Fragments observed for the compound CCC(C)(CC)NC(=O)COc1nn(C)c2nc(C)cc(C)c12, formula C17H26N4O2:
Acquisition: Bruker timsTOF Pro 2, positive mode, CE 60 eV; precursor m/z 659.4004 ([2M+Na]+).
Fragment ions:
341.1959: 100 C17H26N4NaO2+
257.1013: 9 C11H14N4NaO2+
136.0729: 2 C6H11NNaO+
Ion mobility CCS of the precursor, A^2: 258.1
